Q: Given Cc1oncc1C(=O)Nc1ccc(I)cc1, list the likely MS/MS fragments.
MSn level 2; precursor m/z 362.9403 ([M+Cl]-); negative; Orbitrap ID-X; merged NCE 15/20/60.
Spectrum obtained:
>30%:
82.0292 [C4H4NO-]	326.9635 [C11H8IN2O2-]
5-30%:
126.9043
<5%:
41.0027	65.9979 [C3NO-]
